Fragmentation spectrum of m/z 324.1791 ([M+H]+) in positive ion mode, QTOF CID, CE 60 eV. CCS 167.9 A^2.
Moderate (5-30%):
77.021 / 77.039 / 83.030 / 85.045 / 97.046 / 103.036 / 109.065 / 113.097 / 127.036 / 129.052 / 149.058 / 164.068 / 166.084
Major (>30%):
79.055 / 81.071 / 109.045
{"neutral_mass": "323.1708", "precursor_ion": "C15H25F3NO3+", "fragments": "129.052 C4H8F3O+, 103.036 C5H5F2+, 81.071 C6H9+", "formula": "C15H24F3NO3", "rdbe": "3", "groups": "amide, alcohol, methoxy, trifluoromethyl", "smiles": "COC1(C(=O)N2CCCC(O)(C(F)(F)F)CC2)CCCCC1", "name": "1-(1-methoxycyclohexanecarbonyl)-4-(trifluoromethyl)azepan-4-ol"}
